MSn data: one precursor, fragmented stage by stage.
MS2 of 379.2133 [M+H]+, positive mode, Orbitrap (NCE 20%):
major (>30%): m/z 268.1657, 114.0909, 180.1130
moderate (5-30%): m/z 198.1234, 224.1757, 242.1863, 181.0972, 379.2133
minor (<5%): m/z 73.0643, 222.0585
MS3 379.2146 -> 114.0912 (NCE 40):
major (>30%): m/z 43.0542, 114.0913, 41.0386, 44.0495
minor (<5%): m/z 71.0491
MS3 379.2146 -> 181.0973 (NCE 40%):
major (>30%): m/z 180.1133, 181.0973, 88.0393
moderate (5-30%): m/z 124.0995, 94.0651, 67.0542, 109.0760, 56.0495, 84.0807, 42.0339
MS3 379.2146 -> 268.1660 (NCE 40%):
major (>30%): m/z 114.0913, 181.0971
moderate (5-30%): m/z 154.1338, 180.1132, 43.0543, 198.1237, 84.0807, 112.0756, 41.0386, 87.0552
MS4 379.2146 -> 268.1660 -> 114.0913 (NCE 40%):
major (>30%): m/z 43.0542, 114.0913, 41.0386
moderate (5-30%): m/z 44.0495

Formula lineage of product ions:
C19H28FN4O3+ -(C13H16FN3O2)-> C6H12NO+
C19H28FN4O3+ -(C10H15FN2O)-> C9H13N2O2+
C19H28FN4O3+ -(C6H6FN)-> C13H22N3O3+ -(C7H10N2O2)-> C6H12NO+
Question: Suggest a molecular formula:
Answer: C19H27FN4O3
Question: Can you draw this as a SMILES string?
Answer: C(CNC(=O)C(C)C)NC(=O)C1CCCN(C(=O)Nc2ccccc2F)C1
